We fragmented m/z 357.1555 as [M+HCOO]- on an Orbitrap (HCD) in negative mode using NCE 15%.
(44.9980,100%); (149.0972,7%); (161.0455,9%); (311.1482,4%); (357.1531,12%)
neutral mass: 312.1573
formula: C16H24O6
precursor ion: C17H25O8-
rdbe: 5
np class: Terpenoids > Monoterpenoids
smiles: Cc1ccc(C(C)C)c(OC2OC(CO)C(O)C(O)C2O)c1
name: Thymol beta-D-glucopyranoside
reported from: Chiliadenus montanus
